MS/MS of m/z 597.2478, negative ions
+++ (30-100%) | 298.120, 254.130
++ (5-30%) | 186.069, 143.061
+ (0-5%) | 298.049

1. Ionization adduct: [2M-H]-
2. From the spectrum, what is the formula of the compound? C16H17N3O3
3. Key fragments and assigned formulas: 298.120 C16H16N3O3-; 254.130 C15H16N3O-; 186.069 C10H8N3O-; 143.061 C9H7N2-
4. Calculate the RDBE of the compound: 10
5. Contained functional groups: carboxylic acid, amide, benzene ring, piperidine, imidazole
6. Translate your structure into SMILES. O=C(O)C1CCCN(C(=O)c2cncn2-c2ccccc2)C1
7. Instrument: Bruker timsTOF Pro 2
8. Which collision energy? 40 eV
9. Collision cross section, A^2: 233.5
